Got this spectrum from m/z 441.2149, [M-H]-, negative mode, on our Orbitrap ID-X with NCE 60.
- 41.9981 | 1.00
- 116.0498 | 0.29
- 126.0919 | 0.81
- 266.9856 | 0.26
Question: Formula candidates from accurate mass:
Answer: C23H36ClFN2OS (+0.2 ppm), C23H30N4O5 (+1.3 ppm), C19H35FO10 (+1.7 ppm), C26H35ClN2S (+2.8 ppm); 62 CHNOPSFCl formulas within 5 ppm
Question: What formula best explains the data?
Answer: C23H30N4O5
Question: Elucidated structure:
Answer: C1(=O)N(CC(=O)N2CC(C(=O)N3CCCCC3)Oc3ccccc32)C(=O)NC1(CC)CC
